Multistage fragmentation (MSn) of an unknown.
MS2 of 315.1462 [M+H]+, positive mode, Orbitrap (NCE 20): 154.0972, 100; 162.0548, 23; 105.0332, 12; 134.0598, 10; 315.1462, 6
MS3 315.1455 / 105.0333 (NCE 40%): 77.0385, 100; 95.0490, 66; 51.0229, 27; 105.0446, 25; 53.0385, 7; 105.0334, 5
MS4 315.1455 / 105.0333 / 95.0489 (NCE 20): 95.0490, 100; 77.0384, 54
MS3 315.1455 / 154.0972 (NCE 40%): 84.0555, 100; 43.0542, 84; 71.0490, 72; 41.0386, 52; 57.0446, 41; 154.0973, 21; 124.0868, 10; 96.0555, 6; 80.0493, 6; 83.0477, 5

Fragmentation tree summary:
C16H19N4O3+, minus C9H14N4O2 gives C7H5O+
C16H19N4O3+, minus C9H7NO2 gives C7H12N3O+
{"formula": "C16H18N4O3", "smiles": "c1cccc(C(=O)NCC(=O)Nc2cnn(C3CCOC3)c2)c1"}
